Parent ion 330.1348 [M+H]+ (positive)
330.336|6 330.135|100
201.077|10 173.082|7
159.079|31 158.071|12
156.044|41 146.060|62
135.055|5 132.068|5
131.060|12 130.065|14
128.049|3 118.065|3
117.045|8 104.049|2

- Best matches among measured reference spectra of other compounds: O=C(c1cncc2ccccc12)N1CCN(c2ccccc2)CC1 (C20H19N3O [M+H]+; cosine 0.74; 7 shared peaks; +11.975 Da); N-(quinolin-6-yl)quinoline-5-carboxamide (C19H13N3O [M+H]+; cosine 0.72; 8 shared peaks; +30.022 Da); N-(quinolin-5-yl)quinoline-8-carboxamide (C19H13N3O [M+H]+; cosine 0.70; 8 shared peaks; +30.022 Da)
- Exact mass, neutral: 329.1277
- Formula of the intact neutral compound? C19H15N5O
- Main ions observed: 201.077 C10H9N4O+; 159.079 C9H9N3+; 158.071 C9H8N3+; 156.044 C10H6NO+; 130.065 C9H8N+
- Annotated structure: O=C(NCc1ccnc(-n2ccnc2)c1)c1cncc2ccccc12
- MS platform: Orbitrap ID-X
- CE: NCE 20/60 merged
